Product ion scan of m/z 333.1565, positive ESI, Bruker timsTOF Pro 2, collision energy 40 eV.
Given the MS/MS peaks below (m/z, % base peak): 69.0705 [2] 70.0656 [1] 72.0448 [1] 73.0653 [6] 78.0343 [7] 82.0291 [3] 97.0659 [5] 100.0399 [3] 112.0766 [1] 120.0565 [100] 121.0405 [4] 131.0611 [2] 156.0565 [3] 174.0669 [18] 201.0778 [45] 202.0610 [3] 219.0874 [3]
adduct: [M+H]+
formula: C16H20N4O4
smiles: CCC(C)(CC(=O)O)NC(=O)CCc1nc(-c2ccccn2)no1
